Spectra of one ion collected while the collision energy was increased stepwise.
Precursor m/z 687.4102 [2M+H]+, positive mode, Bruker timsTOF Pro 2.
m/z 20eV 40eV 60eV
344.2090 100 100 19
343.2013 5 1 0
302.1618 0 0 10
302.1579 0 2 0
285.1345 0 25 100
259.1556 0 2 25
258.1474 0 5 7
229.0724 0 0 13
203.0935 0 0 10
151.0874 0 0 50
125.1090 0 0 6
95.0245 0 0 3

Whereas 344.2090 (C18H26N5O2+) is the most intense fragment under gentle conditions, 285.1345 (C15H17N4O2+) prevails under harsh ones.
Q: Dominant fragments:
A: 344.2090 C18H26N5O2+; 285.1345 C15H17N4O2+; 259.1556 C14H19N4O+; 229.0724 C11H9N4O2+; 203.0935 C10H11N4O+; 151.0874 C8H11N2O+
Q: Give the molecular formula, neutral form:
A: C18H25N5O2
Q: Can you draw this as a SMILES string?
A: CC(C)Cn1cc(C(=O)Nc2ccc(NC(=O)NC(C)C)cc2)cn1
